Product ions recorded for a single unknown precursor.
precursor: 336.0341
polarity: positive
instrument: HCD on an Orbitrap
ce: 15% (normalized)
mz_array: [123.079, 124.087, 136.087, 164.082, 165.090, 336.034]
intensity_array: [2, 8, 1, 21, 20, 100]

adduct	[M+H]+
formula	C14H14BrN3O2
smiles	Cc1cc(C)nc(NC(=O)COc2ccc(Br)cc2)n1
